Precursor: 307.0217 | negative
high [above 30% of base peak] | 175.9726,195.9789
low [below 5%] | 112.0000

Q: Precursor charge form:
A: [M-H]-
Q: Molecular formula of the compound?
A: C10H8ClF3N4O2
Q: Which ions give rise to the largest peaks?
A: 195.9789 C6H2ClF3NO-, 175.9726 C6HClF2NO-
Q: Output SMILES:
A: FC(F)(F)c1cc(Cl)c(=O)n(Cc2nn(C)c(=O)[nH]2)c1
Q: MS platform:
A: Bruker timsTOF Pro 2
Q: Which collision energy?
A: 60 eV
Q: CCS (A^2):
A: 161.5
